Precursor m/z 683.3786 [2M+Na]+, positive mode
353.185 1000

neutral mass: 330.1943
formula: C19H26N2O3
precursor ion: C38H52N4NaO6+
instrument: Bruker timsTOF Pro 2
collision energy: 40 eV
ccs: 277.9
